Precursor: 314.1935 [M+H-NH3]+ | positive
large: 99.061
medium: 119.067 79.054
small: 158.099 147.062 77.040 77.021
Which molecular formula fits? C17H28F2N2O2. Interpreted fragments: 119.067 C6H9F2+, 99.061 C6H8F+, 79.054 C6H7+. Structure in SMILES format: NC(=O)CN(CCC1CCCCC1)C(=O)C1CCCC(F)(F)C1. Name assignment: 2-[N-(2-cyclohexylethyl)-1-(3,3-difluorocyclohexyl)formamido]acetamide. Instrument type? Bruker timsTOF Pro 2. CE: 40 eV. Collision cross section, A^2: 182.1.
